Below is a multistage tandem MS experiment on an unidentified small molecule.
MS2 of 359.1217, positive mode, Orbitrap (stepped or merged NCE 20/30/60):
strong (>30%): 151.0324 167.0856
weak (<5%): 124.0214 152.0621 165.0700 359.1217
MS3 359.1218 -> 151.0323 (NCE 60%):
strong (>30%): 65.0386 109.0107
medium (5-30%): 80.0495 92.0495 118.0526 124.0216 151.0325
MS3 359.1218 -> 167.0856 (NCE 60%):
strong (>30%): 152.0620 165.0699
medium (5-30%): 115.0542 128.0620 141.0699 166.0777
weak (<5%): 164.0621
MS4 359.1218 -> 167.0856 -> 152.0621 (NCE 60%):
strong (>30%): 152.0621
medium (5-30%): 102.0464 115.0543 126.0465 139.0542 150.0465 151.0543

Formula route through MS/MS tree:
C22H19N2OS+ -(C15H12O)-> C7H7N2S+
C22H19N2OS+ -(C9H8N2OS)-> C13H11+ -(CH3)-> C12H8+
What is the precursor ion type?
[M+H]+
Which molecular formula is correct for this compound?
C22H18N2OS
Suggested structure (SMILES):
O=C(CC(c1ccccc1)c1ccccc1)Nc1nc2ccccc2s1
What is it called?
IGS-1.76
